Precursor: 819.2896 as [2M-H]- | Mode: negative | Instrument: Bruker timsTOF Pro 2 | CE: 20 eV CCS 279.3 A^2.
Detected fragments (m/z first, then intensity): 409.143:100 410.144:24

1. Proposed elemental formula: C22H22N2O6
